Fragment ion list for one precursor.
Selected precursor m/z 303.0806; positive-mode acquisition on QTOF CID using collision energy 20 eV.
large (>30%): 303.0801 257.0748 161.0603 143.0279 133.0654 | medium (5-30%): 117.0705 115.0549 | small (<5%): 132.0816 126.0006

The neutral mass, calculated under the [M+H]+ assumption, is 303.0806 - 1.0073 = 302.0733 Da.
formula_candidates=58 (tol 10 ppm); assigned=C15H14N2O3S; error=+2.7 ppm; rdbe=10
Here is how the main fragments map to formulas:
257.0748 C14H13N2OS+, loss of formic acid (or H2O + CO) (CH2O2)
161.0603 C10H9O2+, loss of C5H6N2OS
143.0279 C5H7N2OS+, loss of C10H8O2
133.0654 C9H9O+, loss of C6H6N2O2S
117.0705 C9H9+, loss of C6H6N2O3S
115.0549 C9H7+, loss of C6H8N2O3S
Candidate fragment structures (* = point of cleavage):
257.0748 *C1CC(NC(=O)Cc2cncs2)c2ccccc21
161.0603 *C1CC(C(=O)O)c2ccccc21
143.0279 *NC(=O)Cc1cncs1
117.0705 *C1CC(*)c2ccccc21
These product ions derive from O=C(Cc1cncs1)NC1CC(C(=O)O)c2ccccc21, molecular formula C15H14N2O3S.
